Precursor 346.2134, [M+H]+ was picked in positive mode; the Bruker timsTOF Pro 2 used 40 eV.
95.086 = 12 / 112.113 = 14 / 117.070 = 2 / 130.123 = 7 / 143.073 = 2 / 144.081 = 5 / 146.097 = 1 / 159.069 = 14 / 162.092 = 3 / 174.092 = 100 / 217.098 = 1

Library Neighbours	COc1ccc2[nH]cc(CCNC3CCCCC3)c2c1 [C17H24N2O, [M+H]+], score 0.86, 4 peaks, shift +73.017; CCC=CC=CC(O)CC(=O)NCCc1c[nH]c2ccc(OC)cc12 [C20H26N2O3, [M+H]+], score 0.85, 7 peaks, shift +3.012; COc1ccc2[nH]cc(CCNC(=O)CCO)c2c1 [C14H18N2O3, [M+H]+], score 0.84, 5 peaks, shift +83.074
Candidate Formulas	C19H27N3O3 (+2.6 ppm), C13H29F2N3O5 (-4.1 ppm), C16H31N3O3S (-7.2 ppm); 27 CHNOPSFCl formulas within 10 ppm
Formula	C19H27N3O3
Precursor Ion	C19H28N3O3+
Smiles	c1(CCNC(=O)NCC2CCCCC2O)c[nH]c2cccc(OC)c12
